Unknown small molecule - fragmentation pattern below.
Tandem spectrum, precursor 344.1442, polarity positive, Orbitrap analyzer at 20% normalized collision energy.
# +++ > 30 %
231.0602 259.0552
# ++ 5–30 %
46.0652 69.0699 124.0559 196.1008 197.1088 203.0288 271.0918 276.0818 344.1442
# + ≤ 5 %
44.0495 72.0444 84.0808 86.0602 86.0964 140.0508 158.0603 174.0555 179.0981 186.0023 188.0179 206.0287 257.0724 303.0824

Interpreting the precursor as [M+H]+ gives M = 344.1442 - 1.0073, i.e. 343.1369 Da.
formula_candidates=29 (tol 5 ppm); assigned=C15H22FN3O3S; error=+1.0 ppm; rdbe=6
Key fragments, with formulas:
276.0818 C10H15FN3O3S+, loss of C5H8
271.0918 C12H16FN2O2S+, loss of C3H7NO
259.0552 C10H12FN2O3S+, loss of C5H11N
231.0602 C9H12FN2O2S+, loss of C6H11NO
203.0288 C7H8FN2O2S+, loss of C8H15NO
197.1088 C10H14FN2O+, loss of C5H9NO2S
124.0559 C7H7FN+, loss of C8H16N2O3S
69.0699 C5H9+, loss of C10H14FN3O3S
46.0652 C2H8N+, loss of C13H15FN2O3S
Q: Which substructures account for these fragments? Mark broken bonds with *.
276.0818 *NS(=O)(=O)c1cc(F)ccc1NCC(=O)N(C)C
271.0918 *CNc1ccc(F)cc1S(=O)(=O)NC1CC(C)C1
259.0552 *S(=O)(=O)c1cc(F)ccc1NCC(=O)N(C)C
203.0288 *CNc1ccc(F)cc1S(=O)(=O)N*
Confirmed: CC1CC(NS(=O)(=O)c2cc(F)ccc2NCC(=O)N(C)C)C1 (C15H22FN3O3S).
